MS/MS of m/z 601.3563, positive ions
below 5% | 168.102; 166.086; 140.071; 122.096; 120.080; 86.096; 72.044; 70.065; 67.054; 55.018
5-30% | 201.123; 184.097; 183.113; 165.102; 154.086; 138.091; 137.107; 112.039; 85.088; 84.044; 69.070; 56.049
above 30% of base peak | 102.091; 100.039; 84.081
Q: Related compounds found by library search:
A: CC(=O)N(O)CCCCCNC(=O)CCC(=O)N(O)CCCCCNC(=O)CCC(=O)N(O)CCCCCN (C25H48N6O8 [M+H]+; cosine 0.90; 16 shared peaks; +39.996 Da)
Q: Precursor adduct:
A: [M+H]+
Q: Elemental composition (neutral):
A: C27H48N6O9
Q: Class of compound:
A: Phenylpropanoids and polyketides / Macrolactams
Q: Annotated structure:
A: O=C1CCC(=O)N(O)CCCCCNC(=O)CCC(=O)N(O)CCCCCNC(=O)CCC(=O)N(O)CCCCCN1
Q: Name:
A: Nocardamine
Q: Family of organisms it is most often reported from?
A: Streptomycetaceae
Q: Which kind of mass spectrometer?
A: Orbitrap ID-X
Q: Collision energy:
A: NCE 60%
